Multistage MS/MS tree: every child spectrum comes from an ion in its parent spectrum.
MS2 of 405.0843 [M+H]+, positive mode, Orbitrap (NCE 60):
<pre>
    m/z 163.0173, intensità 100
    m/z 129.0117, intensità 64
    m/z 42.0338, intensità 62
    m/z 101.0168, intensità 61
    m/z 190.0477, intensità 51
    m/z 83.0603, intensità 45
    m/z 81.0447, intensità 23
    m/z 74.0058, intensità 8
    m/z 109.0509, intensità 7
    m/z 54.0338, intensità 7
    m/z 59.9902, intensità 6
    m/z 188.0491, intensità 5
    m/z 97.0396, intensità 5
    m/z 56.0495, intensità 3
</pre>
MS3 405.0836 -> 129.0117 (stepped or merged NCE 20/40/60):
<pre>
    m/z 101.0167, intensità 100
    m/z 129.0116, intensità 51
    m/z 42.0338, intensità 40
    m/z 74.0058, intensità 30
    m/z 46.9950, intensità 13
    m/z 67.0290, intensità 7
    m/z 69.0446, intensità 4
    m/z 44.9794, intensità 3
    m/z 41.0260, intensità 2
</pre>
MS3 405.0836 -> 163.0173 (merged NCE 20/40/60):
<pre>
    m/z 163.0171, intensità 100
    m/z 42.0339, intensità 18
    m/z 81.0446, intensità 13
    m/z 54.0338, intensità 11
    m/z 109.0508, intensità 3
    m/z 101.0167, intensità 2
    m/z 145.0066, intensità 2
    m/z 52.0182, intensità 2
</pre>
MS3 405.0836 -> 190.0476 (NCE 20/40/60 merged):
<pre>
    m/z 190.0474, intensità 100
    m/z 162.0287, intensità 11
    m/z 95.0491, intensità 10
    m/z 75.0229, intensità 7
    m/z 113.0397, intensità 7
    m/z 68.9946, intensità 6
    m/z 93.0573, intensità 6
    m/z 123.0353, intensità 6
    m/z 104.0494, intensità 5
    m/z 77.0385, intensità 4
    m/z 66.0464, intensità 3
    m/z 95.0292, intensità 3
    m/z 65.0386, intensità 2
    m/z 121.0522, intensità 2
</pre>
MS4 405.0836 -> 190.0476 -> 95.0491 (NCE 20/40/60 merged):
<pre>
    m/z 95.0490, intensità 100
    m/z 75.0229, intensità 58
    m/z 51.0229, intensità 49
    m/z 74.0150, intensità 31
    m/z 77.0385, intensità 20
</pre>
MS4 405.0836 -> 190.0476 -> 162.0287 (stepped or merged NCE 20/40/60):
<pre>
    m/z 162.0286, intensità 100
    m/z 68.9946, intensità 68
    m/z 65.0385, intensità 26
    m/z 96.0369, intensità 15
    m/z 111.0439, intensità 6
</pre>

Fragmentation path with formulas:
C15H16F3N4O4S+ -(C11H11F3N2O3)-> C4H5N2OS+
C15H16F3N4O4S+ -(C11H9F3N2O)-> C4H7N2O3S+
C15H16F3N4O4S+ -(C7H9N3O3S)-> C8H7F3NO+ -(C2F3N)-> C6H7O+
C15H16F3N4O4S+ -(C7H9N3O3S)-> C8H7F3NO+ -(CH2N)-> C7H5F3O+
Candidate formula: C15H15F3N4O4S
Compound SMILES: Cn1cnc(S(=O)(=O)NC2CCN(c3cccc(OC(F)(F)F)c3)C2=O)c1
